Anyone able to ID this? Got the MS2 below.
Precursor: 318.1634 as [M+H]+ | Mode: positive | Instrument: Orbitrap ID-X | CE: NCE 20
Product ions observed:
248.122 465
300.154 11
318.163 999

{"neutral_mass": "317.1562", "fragments": "248.122 C13H18N3S+", "formula": "C17H23N3OS", "smiles": "CCCC(=O)N1CCN(c2nc3cc(C)cc(C)c3s2)CC1"}
